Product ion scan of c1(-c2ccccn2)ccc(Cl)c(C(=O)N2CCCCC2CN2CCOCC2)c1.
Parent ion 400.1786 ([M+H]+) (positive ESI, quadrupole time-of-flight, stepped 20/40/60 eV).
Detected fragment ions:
- MEDIUM (5 to 30%): 216.0220 [C12H7ClNO+]
- TALL (over 30%): 188.0270 [C11H7ClN+], 313.1115 [C18H18ClN2O+], 400.1798 [C22H27ClN3O2+]
